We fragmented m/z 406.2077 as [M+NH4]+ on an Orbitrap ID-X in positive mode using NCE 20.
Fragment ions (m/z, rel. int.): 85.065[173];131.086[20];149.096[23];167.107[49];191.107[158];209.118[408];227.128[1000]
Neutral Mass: 388.1733
Formula: C18H28O9
Rdbe: 5
Np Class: Fatty acids > Fatty acyl glycosides
Groups: carboxylic acid; ketone; alcohol; glycoside
Smiles: C1(O)C(OCCC=CCC2C(=O)CCC2CC(=O)O)OC(CO)C(O)C1O
